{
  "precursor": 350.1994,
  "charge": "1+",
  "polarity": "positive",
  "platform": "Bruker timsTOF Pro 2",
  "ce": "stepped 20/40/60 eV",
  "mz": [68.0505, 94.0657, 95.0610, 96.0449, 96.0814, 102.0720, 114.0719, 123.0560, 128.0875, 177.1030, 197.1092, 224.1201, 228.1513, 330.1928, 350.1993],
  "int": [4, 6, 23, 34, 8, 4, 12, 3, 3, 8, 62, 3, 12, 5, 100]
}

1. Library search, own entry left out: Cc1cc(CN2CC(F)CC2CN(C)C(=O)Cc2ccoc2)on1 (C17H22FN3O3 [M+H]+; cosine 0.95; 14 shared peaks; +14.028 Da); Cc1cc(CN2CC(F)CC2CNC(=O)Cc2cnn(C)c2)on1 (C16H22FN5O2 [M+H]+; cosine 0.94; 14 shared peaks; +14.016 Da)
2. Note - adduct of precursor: [M+H]+
3. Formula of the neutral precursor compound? C17H24FN5O2
4. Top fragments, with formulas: 330.1928 C17H24N5O2+; 228.1513 C11H19FN3O+; 197.1092 C10H14FN2O+; 114.0719 C6H9FN+; 102.0720 C5H9FN+; 96.0814 C6H10N+; 96.0449 C5H6NO+; 68.0505 C4H6N+
5. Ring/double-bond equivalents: 8
6. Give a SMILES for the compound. Cc1cc(CN2CC(F)CC2CN(C)C(=O)Cc2cnn(C)c2)on1
